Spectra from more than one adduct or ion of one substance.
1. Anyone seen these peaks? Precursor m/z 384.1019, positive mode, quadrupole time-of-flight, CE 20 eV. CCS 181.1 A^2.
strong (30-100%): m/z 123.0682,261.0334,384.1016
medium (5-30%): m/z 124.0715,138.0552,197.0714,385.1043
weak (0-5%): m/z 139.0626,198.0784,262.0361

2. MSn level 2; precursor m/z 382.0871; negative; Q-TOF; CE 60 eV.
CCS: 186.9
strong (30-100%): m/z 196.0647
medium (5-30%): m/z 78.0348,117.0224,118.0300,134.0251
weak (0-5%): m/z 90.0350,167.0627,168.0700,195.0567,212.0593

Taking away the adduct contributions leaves 383.0946 from 384.1019 as [M+H]+, 383.0944 from 382.0871 as [M-H]-.
What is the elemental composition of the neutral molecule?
C19H17N3O4S
List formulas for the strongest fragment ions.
from the [M-H]- precursor, 118.0300 C7H4NO-, 117.0224 C7H3NO-, 90.0350 C6H4N-, 78.0348 C5H4N-
Q: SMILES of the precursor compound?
COc1cccc(NS(=O)(=O)c2ccc(NC(=O)c3ccncc3)cc2)c1
